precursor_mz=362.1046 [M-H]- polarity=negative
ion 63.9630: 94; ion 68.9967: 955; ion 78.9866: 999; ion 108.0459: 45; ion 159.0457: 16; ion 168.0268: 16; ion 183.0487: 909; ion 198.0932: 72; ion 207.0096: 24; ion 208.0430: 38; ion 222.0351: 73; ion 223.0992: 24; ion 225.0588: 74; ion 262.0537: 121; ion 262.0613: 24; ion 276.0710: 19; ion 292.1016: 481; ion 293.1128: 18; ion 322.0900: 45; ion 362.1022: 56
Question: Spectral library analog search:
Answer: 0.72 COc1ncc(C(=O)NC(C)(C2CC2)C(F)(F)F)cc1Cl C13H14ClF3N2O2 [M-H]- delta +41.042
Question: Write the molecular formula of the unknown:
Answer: C16H20F3NO3S
Question: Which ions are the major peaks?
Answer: 183.0487 C9H11O2S-, 78.9866 CH3O2S-, 68.9967 CF3-
Question: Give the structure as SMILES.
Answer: Cc1cc(S(C)(=O)=O)cc(C(=O)NC(C)(C2CC2)C(F)(F)F)c1C
Question: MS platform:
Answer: Bruker timsTOF Pro 2
Question: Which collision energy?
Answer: 40 eV
Question: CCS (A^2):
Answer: 181.7
